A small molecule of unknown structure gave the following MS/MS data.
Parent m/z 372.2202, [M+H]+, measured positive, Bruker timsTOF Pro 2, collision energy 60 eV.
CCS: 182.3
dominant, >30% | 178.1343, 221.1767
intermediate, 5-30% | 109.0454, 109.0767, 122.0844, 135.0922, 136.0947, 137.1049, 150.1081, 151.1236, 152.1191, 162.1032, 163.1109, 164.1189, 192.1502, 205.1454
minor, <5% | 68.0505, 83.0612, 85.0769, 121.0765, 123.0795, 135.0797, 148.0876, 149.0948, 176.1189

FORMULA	C20H26FN5O
GROUPS	urea; benzene ring; piperazine; pyrimidine; aryl fluoride
SMILES	Cc1cc(N2CCN(C(=O)NCc3ccc(F)cc3)CC2)nc(C(C)C)n1
